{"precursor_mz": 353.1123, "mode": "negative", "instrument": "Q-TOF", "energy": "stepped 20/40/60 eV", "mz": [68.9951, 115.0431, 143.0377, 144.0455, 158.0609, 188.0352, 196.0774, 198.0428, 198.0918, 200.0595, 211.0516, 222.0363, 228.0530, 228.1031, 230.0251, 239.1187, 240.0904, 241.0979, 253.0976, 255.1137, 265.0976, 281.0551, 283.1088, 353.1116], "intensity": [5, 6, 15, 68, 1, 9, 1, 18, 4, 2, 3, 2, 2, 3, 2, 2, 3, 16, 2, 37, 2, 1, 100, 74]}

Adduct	[M-H]-
Neutral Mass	354.1191
Fragments	283.1088 C16H15N2O3-; 255.1137 C15H15N2O2-; 144.0455 C9H6NO-
Formula	C17H17F3N2O3
Rdbe	9
Smiles	CC1(C)CN(C(=O)c2cc3ccccc3c(=O)[nH]2)CC(C(F)(F)F)O1
